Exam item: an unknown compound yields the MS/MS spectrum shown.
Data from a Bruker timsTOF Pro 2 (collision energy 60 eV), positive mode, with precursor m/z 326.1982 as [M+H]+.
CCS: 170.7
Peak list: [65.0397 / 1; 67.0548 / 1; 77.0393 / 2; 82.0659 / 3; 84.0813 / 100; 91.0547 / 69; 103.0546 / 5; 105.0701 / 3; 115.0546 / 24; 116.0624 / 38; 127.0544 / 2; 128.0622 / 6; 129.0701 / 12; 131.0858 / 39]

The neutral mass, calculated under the [M+H]+ assumption, is 326.1982 - 1.0073 = 325.1909 Da.
The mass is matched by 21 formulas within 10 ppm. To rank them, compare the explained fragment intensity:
C15H24FN5O2 -1.5 ppm, 98%
C18H23N5O +2.0 ppm, 98%
C16H28N3O2P -3.0 ppm, 98%
Equal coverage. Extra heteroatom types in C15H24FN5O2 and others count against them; C18H23N5O stands (+2.0 ppm, RDBE 10).
Fragment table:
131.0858 C10H11+, loss of C8H13N5O
129.0701 C10H9+, loss of C8H15N5O
128.0622 C10H8+, loss of C8H16N5O
116.0624 C9H8+, loss of C9H16N5O
115.0546 C9H7+, loss of C9H17N5O
105.0701 C8H9+, loss of C10H15N5O
103.0546 C8H7+, loss of C10H17N5O
91.0547 C7H7+, loss of C11H17N5O; benzyl/tropylium
84.0813 C5H10N+, loss of C13H14N4O; tetrahydropyridinium (piperidine type)
Output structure O=C(NCc1ccc(C2CC2)cc1)N1CCCC(n2cncn2)C1, formula C18H23N5O.
